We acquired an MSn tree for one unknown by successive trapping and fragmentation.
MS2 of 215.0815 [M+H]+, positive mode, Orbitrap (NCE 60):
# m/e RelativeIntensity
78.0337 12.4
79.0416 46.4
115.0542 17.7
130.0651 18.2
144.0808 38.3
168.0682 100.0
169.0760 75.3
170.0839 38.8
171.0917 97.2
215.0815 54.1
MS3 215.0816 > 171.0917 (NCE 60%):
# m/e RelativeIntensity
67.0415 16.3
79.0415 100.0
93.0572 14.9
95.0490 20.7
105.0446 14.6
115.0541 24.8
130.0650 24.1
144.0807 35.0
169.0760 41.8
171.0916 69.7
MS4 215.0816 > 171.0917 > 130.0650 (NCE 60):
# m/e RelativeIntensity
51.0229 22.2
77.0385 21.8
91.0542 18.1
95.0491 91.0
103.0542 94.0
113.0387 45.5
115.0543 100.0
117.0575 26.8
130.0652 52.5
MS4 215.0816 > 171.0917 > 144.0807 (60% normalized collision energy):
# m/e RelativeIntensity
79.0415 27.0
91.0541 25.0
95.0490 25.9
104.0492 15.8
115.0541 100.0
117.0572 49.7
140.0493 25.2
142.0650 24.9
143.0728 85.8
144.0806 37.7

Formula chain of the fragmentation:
C12H11N2O2+ -(CO2)-> C11H11N2+ -(C2H3N)-> C9H8N+
C12H11N2O2+ -(CO2)-> C11H11N2+ -(CHN)-> C10H10N+
{"formula": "C12H10N2O2", "smiles": "O=C(O)c1cccc(Nc2ccncc2)c1"}
